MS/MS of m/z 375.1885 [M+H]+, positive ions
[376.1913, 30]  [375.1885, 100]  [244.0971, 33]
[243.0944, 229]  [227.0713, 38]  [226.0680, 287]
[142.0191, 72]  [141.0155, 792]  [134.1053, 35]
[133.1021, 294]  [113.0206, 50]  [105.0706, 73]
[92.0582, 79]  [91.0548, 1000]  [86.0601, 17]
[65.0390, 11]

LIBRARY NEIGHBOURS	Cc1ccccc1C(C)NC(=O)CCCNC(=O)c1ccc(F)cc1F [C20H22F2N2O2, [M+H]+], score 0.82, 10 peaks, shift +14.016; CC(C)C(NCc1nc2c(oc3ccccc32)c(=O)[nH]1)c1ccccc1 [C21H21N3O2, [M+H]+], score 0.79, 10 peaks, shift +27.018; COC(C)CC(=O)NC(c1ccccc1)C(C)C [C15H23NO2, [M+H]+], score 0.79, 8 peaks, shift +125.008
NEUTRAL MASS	374.1806
FORMULA	C21H24F2N2O2
FRAGMENTS	243.0944 C11H13F2N2O2+, 226.0680 C11H10F2NO2+, 141.0155 C7H3F2O+, 113.0206 C6H3F2+
SMILES	CC(C)C(NC(=O)CCCNC(=O)c1ccc(F)cc1F)c1ccccc1
NAME	4-[(2,4-difluorophenyl)formamido]-N-(2-methyl-1-phenylpropyl)butanamide
INSTRUMENT	Bruker timsTOF Pro 2
COLLISION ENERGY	20/40/60 eV combined
CCS	194.3
